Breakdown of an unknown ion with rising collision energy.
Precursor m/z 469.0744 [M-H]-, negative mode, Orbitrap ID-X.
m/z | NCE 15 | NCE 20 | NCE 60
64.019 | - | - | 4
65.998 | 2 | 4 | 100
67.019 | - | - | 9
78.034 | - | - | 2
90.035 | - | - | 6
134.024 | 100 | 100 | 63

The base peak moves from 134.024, C7H4NO2-, at the lowest energy to 65.998, C3NO-, at the highest.
fragments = 134.024 C7H4NO2-; 65.998 C3NO-
formula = C20H12F6N4O3
smiles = O=C(Nc1cnn(Cc2ccc(C(F)(F)F)cc2C(F)(F)F)c1)c1cc(-c2ccco2)on1
name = Ceapin-A7
